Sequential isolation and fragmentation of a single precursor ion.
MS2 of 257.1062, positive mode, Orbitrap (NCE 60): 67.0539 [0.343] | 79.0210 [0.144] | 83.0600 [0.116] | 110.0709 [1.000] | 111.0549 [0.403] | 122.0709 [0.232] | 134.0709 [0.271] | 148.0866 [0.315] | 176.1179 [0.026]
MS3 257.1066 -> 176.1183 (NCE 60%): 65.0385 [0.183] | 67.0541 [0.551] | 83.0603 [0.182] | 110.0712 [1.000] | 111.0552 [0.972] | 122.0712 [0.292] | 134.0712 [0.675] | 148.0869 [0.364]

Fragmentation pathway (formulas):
C10H17N4O2S+ -(H3NO2S)-> C10H14N3+
adduct: [M+H]+
formula: C10H16N4O2S
smiles: NS(=O)(=O)C1(CNc2ncc(C)cn2)CCC1
